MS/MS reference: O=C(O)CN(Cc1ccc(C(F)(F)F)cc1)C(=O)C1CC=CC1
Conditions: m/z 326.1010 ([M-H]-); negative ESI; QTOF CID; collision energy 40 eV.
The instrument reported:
30-100%: [159.043]
5-30%: [232.060 / 194.043 / 168.063 / 145.027 / 109.066]
0-5%: [267.088 / 214.049 / 185.078 / 170.022 / 165.070 / 133.034]
Ion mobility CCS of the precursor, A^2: 176.6
